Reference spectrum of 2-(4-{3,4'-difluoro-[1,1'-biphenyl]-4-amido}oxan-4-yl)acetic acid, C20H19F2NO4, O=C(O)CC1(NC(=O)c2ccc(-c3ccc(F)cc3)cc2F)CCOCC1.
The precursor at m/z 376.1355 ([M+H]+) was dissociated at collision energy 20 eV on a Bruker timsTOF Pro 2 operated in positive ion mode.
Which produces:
125.0602 6 C7H9O2+
217.0464 30 C13H7F2O+
234.0732 100 C13H10F2NO+
259.0430 2
316.1150 8 C18H16F2NO2+
332.1318 4
358.1255 19 C20H18F2NO3+
376.1358 10 C20H20F2NO4+
CCS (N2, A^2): 186.8
